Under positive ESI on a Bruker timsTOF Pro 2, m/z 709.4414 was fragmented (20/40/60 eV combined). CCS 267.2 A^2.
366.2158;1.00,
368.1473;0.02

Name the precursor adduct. [2M+Na]+. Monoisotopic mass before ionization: 343.2260. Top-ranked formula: C20H29N3O2. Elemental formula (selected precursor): C40H58N6NaO4+. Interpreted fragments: 366.2158 C20H29N3NaO2+.
